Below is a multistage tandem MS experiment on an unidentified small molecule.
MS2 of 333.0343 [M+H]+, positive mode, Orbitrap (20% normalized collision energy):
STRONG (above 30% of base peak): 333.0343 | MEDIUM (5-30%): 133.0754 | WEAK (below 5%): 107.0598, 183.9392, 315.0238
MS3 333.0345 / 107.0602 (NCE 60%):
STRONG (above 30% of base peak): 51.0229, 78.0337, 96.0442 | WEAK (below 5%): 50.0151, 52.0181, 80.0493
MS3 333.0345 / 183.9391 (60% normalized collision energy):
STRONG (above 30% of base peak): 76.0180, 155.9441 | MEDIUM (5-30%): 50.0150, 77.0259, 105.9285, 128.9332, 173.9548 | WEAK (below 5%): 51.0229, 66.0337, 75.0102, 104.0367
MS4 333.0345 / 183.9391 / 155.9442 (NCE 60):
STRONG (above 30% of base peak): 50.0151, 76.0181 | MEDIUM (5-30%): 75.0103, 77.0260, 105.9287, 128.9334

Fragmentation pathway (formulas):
C14H14BrN4O+, minus C8H7BrN2O gives C6H7N2+
C14H14BrN4O+, minus C8H11N3 gives C6H3BrNO+, minus CO gives C5H3BrN+
{"formula": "C14H13BrN4O", "smiles": "O=C(NC1CN(c2ccccn2)C1)c1cncc(Br)c1"}
